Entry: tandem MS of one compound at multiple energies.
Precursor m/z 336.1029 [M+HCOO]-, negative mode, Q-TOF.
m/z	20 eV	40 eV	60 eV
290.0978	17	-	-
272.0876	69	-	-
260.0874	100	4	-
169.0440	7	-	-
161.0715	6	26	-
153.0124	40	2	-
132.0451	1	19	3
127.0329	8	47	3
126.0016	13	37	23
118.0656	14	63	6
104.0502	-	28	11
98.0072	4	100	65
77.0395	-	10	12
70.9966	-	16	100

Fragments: 290.0978 C14H16N3O2S-, 272.0876 C14H14N3OS-, 260.0874 C13H14N3OS-, 161.0715 C9H9N2O-, 153.0124 C6H5N2OS-, 132.0451 C8H6NO-, 127.0329 C5H7N2S-, 126.0016 C5H4NOS-
Formula: C14H17N3O2S
Smiles: Cc1ncsc1CNC(=O)NC(CO)c1ccccc1
